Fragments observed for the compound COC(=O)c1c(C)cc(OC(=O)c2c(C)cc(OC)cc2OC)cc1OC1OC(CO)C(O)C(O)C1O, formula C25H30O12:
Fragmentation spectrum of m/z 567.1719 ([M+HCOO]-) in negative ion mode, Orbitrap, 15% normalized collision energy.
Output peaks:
44.998	29
207.050	19
359.111	100
567.173	8
